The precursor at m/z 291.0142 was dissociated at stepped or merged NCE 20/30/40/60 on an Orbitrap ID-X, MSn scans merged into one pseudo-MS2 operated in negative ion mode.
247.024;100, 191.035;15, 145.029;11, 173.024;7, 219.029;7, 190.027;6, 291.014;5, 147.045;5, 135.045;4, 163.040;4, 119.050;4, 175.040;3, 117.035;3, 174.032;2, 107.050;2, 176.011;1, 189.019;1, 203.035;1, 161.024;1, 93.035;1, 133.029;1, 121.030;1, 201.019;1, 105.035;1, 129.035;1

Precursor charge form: [M-H]-
From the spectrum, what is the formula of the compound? C13H8O8
Class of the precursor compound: Phenylpropanoids and polyketides / Isocoumarins and derivatives
Biosynthetic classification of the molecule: Shikimates and Phenylpropanoids > Coumarins
Structure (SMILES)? Oc1c(O)cc2c(=O)oc3c(c2c1O)C(C(=O)O)CC3=O
Compound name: (1S)-7,8,9-trihydroxy-3,5-dioxo-1,2-dihydrocyclopenta[c]isochromene-1-carboxylic acid
Taxa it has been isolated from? Punica granatum, Phyllanthus niruri, Phyllanthus virgatus, among others
